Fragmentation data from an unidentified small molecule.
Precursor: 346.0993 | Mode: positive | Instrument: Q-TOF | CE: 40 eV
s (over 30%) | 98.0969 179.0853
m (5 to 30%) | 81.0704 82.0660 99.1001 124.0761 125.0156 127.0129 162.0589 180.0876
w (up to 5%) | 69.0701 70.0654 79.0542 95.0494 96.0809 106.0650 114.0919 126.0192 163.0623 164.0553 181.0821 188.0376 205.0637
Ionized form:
[M+H]+
Precursor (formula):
C14H21ClN3O3S+
Formula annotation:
C14H20ClN3O3S
Total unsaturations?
6
Please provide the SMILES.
C1CN(C(=O)NCc2cccc(Cl)c2)CCC1CS(N)(=O)=O
